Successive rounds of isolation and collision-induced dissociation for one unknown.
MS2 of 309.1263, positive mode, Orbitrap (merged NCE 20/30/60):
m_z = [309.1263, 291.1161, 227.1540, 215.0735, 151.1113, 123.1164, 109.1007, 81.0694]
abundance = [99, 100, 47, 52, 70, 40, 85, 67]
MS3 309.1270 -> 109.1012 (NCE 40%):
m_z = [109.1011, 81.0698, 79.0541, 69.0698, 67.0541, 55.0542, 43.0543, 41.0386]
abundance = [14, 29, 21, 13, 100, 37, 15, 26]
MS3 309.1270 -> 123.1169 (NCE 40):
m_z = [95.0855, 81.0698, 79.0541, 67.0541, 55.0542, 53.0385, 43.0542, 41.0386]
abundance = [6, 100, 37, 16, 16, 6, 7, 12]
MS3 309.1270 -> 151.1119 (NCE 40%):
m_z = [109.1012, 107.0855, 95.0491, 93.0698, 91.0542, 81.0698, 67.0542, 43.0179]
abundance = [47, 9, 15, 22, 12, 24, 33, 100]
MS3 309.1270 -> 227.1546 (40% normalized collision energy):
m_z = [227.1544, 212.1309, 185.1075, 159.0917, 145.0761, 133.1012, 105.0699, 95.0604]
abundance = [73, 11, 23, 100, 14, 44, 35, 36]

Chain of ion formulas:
C15H21N2O3S+ -(C7H8N2O3S)-> C8H13+
C15H21N2O3S+ -(C6H6N2O3S)-> C9H15+
C15H21N2O3S+ -(C5H6N2O2S)-> C10H15O+
adduct: [M+H]+
formula: C15H20N2O3S
smiles: CC1(C)C2CCC1(CS(=O)(=O)Nc1ccccn1)C(=O)C2
